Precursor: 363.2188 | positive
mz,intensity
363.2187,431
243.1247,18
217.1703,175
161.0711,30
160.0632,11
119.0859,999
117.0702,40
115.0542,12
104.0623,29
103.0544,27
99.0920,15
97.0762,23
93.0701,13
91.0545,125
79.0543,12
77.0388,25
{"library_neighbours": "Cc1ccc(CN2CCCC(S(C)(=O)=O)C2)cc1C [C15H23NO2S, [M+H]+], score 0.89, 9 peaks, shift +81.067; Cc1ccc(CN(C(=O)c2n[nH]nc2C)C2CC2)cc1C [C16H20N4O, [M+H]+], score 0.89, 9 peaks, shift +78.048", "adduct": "[M+H]+", "formula": "C22H26N4O", "smiles": "Cc1ccc(C)c(CN2CCN(Cc3nc4ccccc4c(=O)[nH]3)CC2)c1", "name": "2-({4-[(2,5-dimethylphenyl)methyl]piperazin-1-yl}methyl)-3,4-dihydroquinazolin-4-one", "instrument": "Bruker timsTOF Pro 2", "collision_energy": "stepped 20/40/60 eV", "ccs": "190.1"}
